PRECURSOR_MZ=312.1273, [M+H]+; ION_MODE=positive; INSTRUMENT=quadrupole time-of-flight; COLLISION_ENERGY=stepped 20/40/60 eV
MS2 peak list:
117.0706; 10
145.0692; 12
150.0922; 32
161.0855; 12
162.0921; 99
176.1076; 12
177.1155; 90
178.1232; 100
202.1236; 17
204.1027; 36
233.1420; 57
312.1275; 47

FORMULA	C15H21NO4S
SMILES	COc1ccc(C)c2c1N(C(=O)C(C)S(C)(=O)=O)CCC2
